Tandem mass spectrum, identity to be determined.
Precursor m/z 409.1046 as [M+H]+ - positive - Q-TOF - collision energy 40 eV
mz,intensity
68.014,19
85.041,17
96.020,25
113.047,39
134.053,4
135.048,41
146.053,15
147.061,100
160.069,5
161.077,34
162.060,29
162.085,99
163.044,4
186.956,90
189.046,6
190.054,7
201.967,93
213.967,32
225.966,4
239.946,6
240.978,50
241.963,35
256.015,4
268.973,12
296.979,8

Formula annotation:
C18H22BrFN4O
Structure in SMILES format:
CC(C)(C)n1cc(C(=O)NC(CC2CC2)c2cc(F)cc(Br)c2)nn1
Compound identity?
N-[1-(3-bromo-5-fluorophenyl)-2-cyclopropylethyl]-1-tert-butyl-1H-1,2,3-triazole-4-carboxamide
